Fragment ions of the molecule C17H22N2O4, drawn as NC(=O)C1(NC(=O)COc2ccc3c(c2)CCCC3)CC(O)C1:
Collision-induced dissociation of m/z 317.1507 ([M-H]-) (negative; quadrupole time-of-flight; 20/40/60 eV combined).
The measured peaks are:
strong (>30%): 112.0401 [C5H6NO2-] 146.0973 [C10H12N-] 147.0818 [C10H11O-] 204.1024 [C12H14NO2-] 317.1503 [C17H21N2O4-]
medium (5-30%): 84.0453 [C4H6NO-] 119.0492 [C8H7O-] 273.1237 [C15H17N2O3-]
